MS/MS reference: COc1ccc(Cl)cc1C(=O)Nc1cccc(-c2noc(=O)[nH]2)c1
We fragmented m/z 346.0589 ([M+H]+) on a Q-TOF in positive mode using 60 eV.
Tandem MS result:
**high** 110.9998 [C6H4Cl+]; 125.9871; 169.0060 [C8H6ClO2+]
**mid** 75.0227 [C6H3+]; 77.0385 [C6H5+]; 91.0545 [C7H7+]; 97.9920 [C5H3Cl+]; 153.9819
**low** 74.0154 [C6H2+]; 90.0336 [C6H4N+]; 113.0153 [C6H6Cl+]; 139.0056
